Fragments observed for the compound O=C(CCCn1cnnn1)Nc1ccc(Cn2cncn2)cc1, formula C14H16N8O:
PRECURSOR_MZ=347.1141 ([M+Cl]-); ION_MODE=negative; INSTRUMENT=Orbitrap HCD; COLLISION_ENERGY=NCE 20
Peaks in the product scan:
over 30%:
311.1378	69.0207
5 to 30%:
283.1316	109.0409	68.0254
